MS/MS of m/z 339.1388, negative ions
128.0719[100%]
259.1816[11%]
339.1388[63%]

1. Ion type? [M-H]-
2. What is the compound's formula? C16H24N2O4S
3. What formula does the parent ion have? C16H23N2O4S-
4. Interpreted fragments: 128.0719 C6H10NO2-
5. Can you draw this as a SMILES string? c1cccc(C(CCC)NS(=O)(=O)N2CCC(C(=O)O)CC2)c1
6. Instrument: Bruker timsTOF Pro 2
7. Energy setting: 20/40/60 eV combined
8. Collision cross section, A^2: 189.6
